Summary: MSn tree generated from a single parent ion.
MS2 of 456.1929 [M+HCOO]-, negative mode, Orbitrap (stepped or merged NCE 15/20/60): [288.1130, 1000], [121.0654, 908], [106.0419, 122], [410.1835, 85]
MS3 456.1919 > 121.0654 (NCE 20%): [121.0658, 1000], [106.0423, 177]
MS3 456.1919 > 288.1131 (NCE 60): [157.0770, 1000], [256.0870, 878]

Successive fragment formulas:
C27H26N3O4- -(C19H17N3O3)-> C8H9O-
C27H26N3O4- -(C9H12O3)-> C18H14N3O-
1. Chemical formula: C26H25N3O2
2. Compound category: Aminoquinolines and derivatives
3. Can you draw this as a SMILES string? CCc1ccc(OCc2ccccc2C(=O)Nc2ccc3nc(C)cc(N)c3c2)cc1
